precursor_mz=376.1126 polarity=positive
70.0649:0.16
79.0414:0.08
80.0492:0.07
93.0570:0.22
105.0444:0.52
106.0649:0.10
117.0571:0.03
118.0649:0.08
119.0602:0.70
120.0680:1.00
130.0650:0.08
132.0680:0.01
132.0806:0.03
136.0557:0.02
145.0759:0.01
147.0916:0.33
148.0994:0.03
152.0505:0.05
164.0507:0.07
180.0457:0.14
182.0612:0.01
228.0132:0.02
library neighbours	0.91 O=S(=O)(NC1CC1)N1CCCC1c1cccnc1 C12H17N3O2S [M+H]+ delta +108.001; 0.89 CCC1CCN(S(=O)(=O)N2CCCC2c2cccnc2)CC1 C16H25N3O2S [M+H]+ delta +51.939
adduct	[M+H]+
candidate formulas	C18H18FN3O3S (+0.1 ppm), C26H14FNO (-1.6 ppm), C15H16F3N3O5 (+3.0 ppm), C13H18F5N3O2S (+3.6 ppm); 61 CHNOPSFCl formulas within 5 ppm
formula	C18H18FN3O3S
fragments	120.0680 C7H8N2+, 119.0602 C7H7N2+, 105.0444 C6H5N2+
diagnostic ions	70.0649 = pyrrolinium (proline/pyrrolidine immonium)
smiles	O=C1CCc2cc(S(=O)(=O)N3CCCC3c3cccnc3)c(F)cc2N1
instrument	Orbitrap ID-X
collision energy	NCE 60
